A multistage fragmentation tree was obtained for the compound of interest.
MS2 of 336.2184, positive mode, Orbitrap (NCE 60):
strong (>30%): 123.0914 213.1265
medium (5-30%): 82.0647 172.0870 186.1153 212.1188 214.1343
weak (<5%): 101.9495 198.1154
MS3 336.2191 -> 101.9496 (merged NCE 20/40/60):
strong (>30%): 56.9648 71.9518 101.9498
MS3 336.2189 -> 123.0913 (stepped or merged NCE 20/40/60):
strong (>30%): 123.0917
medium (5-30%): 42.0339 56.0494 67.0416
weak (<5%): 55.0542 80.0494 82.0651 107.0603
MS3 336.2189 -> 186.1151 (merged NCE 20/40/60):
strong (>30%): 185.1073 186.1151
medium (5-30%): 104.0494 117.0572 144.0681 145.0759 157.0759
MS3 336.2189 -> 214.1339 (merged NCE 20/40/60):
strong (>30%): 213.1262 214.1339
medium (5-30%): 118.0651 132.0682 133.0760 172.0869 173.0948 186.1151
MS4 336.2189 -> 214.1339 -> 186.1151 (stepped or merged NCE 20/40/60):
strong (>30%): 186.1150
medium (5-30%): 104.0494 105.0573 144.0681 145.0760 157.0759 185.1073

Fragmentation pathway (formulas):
C20H26N5+ -(C13H15N3)-> C7H11N2+
C20H26N5+ -(C8H12N3)-> C12H14N2+
C20H26N5+ -(C7H10N2)-> C13H16N3+ -(CH2N)-> C12H14N2+
1. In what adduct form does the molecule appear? [M+H]+
2. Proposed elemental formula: C20H25N5
3. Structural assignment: Cc1cc(C(C)Nc2ccc(-c3cn4c(n3)CCCC4)cc2)nn1C
